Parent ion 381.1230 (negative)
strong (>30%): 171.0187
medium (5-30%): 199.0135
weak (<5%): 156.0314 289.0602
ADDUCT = [M-H]-
FORMULA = C24H18N2O3
GROUPS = nitrile, benzene ring, pyridine
SMILES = N#Cc1c[nH]c2cc(OCc3ccccc3)c(OCc3ccccc3)cc2c1=O
NAME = 6,7-bis(benzyloxy)-4-oxo-1,4-dihydroquinoline-3-carbonitrile
INSTRUMENT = Orbitrap ID-X
COLLISION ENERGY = 60% (normalized)
